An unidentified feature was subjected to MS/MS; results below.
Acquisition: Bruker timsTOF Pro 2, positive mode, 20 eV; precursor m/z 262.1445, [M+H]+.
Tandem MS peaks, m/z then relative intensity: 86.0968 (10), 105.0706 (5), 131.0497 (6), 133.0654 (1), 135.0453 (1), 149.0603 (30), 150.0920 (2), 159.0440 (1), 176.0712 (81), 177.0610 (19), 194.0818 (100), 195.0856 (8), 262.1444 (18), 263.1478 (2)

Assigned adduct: [M+H]+. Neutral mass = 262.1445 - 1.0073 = 261.1372 Da.
How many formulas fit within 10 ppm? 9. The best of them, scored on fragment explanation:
C15H19NO3 +2.8 ppm, 88%
C10H20ClN5O +6.1 ppm, 84%
C8H16FN7O2 +8.7 ppm, 51%
Fragment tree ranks C15H19NO3 first (+2.8 ppm, RDBE 7).
Given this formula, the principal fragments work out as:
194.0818 C10H12NO3+, loss of C5H8
176.0712 C10H10NO2+, loss of C5H10O
149.0603 C9H9O2+, loss of C6H11NO
131.0497 C9H7O+, loss of C6H13NO2
105.0706 C8H9+, loss of C7H11NO3
86.0968 C5H12N+, loss of C10H8O3
It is 4-{2-[(1-methylcyclobutyl)carbamoyl]ethyl}benzoic acid, C15H19NO3; SMILES string CC1(NC(=O)CCc2ccc(C(=O)O)cc2)CCC1.
